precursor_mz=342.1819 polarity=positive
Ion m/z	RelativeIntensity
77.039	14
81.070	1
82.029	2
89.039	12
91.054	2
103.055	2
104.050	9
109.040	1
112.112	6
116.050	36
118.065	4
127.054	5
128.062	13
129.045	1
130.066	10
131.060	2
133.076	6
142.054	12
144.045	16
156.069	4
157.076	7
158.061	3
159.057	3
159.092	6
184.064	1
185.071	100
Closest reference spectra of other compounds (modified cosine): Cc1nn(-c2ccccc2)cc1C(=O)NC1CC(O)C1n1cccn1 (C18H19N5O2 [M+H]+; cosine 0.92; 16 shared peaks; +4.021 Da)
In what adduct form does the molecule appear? [M+H]+
What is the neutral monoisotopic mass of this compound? 341.1739
Possible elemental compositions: C12H29ClN5O2P (-0.3 ppm), C19H23N3O3 (+2.0 ppm), C15H27F3NO2P (+4.3 ppm), C19H23F4N (-6.0 ppm), C24H23NO (-9.8 ppm); 42 CHNOPSFCl formulas within 10 ppm
Candidate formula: C19H23N3O3
Interpreted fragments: 185.071 C11H9N2O+, 157.076 C10H9N2+, 142.054 C9H6N2+, 89.039 C7H5+, 77.039 C6H5+
Can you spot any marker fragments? 77.039 = phenyl
Output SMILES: Cc1nn(-c2ccccc2)cc1C(=O)N(C)C1(C(=O)O)CCCCC1
Q: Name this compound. 1-(N-methyl-3-methyl-1-phenyl-1H-pyrazole-4-amido)cyclohexane-1-carboxylic acid
Instrument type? Bruker timsTOF Pro 2
Which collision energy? 60 eV
CCS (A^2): 186.5
